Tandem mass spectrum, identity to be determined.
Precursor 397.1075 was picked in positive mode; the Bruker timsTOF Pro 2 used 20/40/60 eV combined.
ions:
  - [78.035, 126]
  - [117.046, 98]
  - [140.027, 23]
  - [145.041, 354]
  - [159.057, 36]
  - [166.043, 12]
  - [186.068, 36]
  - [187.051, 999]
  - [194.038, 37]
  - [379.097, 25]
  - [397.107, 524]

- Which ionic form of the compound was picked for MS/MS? [M+H]+
- What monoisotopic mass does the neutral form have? 396.0989
- What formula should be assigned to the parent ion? C20H18ClN4O3+
- What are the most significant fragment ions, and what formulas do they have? 194.038 C10H9ClNO+; 78.035 C5H4N+
- Annotation, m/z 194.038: C10H9ClNO+
- Going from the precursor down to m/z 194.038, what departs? C10H9N3O2
- Molecular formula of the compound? C20H17ClN4O3
- Rings/DBs: 14
- Which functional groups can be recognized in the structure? amide; lactam; benzene ring; pyridine; aryl chloride
- Structure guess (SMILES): Cc1onc(-c2ccccn2)c1C(=O)NC1CCN(c2cccc(Cl)c2)C1=O
- Putative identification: N-[1-(3-chlorophenyl)-2-oxopyrrolidin-3-yl]-5-methyl-3-(pyridin-2-yl)-1,2-oxazole-4-carboxamide
